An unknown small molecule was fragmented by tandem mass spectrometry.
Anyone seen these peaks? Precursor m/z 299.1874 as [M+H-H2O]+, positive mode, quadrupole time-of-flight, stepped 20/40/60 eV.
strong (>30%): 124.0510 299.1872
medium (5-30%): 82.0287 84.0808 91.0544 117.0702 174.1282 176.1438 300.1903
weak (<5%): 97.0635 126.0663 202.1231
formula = C17H24N4O2
smiles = Cc1ccc(C(=O)N2CCN(CCN3CCNC3=O)CC2)cc1
